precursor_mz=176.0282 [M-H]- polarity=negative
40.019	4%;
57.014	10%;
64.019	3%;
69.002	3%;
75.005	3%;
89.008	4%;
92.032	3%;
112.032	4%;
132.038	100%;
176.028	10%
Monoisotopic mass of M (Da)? 177.0350. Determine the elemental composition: C5H5F2N3O2. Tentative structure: Cn1nnc(C(=O)O)c1C(F)F. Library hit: 5-(difluoromethyl)-1-methyl-1H-1,2,3-triazole-4-carboxylic acid. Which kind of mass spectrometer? Orbitrap ID-X. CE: NCE 15.
